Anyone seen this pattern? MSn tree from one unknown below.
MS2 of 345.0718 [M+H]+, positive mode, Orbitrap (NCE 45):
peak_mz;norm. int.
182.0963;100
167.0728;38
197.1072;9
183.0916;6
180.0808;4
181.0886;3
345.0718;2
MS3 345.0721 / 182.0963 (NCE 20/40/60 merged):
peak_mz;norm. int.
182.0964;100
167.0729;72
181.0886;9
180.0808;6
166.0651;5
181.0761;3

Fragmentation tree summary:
C17H17N2O2S2+, minus C4H5NO2S2 gives C13H12N+
Question: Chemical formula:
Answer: C17H16N2O2S2
Question: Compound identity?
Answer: N-{[2-(3-METHYLPHENYL)PYRIDIN-3-YL]METHYL}THIOPHENE-2-SULFONAMIDE
Question: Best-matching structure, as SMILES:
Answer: c1ccc(C)cc1-c1ncccc1CNS(=O)(=O)c1cccs1
